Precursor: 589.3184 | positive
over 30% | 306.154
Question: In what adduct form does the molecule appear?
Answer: [2M+Na]+
Question: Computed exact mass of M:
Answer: 283.1644
Question: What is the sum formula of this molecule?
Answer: C12H21N5O3
Question: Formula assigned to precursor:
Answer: C24H42N10NaO6+
Question: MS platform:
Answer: Bruker timsTOF Pro 2
Question: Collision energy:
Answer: 20 eV
Question: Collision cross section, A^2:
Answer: 234.4
